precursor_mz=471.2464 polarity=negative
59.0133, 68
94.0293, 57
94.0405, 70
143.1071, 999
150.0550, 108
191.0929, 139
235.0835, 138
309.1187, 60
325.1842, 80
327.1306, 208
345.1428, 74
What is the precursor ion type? [M-H]-. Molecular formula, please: C21H36N4O8. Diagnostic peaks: 143.1071 = fatty acyl carboxylate 8:0; 59.0133 = acetate or sugar cross-ring ion. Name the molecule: Laninamivir octanoate. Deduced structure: CCCCCCCC(=O)OCC(O)C(OC)C1OC(C(=O)O)=CC(N=C(N)N)C1NC(C)=O. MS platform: Orbitrap ID-X. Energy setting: stepped or merged NCE 20/30/60.
